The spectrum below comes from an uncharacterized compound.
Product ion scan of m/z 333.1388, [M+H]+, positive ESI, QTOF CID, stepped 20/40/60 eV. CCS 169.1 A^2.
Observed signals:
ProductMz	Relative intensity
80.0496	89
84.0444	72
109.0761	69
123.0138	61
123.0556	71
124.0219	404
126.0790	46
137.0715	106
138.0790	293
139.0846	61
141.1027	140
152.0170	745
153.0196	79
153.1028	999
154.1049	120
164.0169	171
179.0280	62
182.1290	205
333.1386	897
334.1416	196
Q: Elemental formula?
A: C16H20N4O2S
Q: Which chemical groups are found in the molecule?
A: methoxy, secondary amine, furan, pyrazole, thiazole
Q: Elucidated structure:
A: CCc1nn(C)c(OC)c1CNCc1cnc(-c2ccco2)s1
